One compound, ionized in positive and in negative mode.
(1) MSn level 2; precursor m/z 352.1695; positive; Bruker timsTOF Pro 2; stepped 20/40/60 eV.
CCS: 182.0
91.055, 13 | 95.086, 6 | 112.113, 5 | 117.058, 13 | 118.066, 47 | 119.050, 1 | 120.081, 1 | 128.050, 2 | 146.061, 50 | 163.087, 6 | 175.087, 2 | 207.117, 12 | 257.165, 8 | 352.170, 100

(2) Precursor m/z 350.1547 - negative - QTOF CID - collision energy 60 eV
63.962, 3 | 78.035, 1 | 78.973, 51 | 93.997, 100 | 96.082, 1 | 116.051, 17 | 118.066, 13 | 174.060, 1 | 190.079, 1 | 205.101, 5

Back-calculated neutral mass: 351.1622 from 352.1695 as [M+H]+, 351.1620 from 350.1547 as [M-H]-.
Formula: C17H25N3O3S
Fragments: from the [M+H]+ precursor, 257.165 C16H21N2O+; 146.061 C9H8NO+; 118.066 C8H8N+; 117.058 C8H7N+; 91.055 C7H7+
Smiles: CS(=O)(=O)NC1CCCCC1CNC(=O)C1CC1c1cccnc1
Name: rac-(1R,2R)-N-[(2-methanesulfonamidocyclohexyl)methyl]-2-(pyridin-3-yl)cyclopropane-1-carboxamide
